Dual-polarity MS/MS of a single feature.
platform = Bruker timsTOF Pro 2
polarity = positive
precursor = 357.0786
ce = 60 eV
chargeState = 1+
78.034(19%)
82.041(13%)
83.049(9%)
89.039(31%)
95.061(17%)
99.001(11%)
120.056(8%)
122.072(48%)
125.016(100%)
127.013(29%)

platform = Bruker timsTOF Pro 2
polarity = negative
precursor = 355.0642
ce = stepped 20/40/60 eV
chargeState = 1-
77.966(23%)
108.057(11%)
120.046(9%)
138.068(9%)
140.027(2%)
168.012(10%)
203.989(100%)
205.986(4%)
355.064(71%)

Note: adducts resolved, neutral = 356.0713 from 357.0786 as [M+H]+, 356.0715 from 355.0642 as [M-H]-.
1. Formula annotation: C14H17ClN4O3S
2. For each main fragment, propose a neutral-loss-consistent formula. from the [M+H]+ precursor, 120.056 C6H6N3+; 89.039 C7H5+; 83.049 C5H7O+; 82.041 C3H4N3+; 78.034 C5H4N+
3. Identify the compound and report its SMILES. S(=O)(=O)(NCC1CCOC1c1ncn[nH]1)c1c(C)cccc1Cl
